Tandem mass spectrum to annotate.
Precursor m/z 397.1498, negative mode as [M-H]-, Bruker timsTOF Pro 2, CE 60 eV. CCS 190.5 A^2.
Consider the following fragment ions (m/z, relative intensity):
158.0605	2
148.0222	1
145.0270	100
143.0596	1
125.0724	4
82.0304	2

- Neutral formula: C18H21F3N4O3
- Proposed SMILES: O=C(CN1CCN(C(=O)c2ccccc2C(F)(F)F)CC1)NC(=O)NC1CC1
